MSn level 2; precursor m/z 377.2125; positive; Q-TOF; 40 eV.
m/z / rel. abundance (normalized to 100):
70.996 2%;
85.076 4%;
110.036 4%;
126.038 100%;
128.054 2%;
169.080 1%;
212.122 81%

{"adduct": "[M+H]+", "formula": "C18H28N6OS", "name": "N-(1-tert-butyl-1H-pyrazol-4-yl)-4-[(2-ethyl-1,3-thiazol-4-yl)methyl]piperazine-1-carboxamide", "smiles": "CCc1nc(CN2CCN(C(=O)Nc3cnn(C(C)(C)C)c3)CC2)cs1"}
